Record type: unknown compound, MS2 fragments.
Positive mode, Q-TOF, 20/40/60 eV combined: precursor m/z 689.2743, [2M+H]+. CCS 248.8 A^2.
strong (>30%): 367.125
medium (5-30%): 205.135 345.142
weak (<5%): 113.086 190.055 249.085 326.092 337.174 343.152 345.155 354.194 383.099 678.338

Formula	C16H19F3N2O3
Smiles	C1=CC(CO)CC1NC(=O)NC(C)c1ccc(OC(F)(F)F)cc1
